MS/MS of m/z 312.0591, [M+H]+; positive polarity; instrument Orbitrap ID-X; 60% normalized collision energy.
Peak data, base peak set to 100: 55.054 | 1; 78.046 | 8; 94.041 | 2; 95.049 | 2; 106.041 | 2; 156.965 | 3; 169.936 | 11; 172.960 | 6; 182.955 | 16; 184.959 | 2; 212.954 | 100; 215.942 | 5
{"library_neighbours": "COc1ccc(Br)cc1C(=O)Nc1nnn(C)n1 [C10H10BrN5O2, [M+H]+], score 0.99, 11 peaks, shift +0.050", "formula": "C14H18BrNO2", "precursor_ion": "C14H19BrNO2+", "fragments": "212.954 C8H6BrO2+, 169.936 C6H3BrO+, 78.046 C6H6+", "groups": "amide; methoxy; benzene ring; aryl bromide", "smiles": "COc1ccc(Br)cc1C(=O)N1CCCCCC1", "name": "azepan-1-yl(5-bromo-2-methoxyphenyl)methanone"}
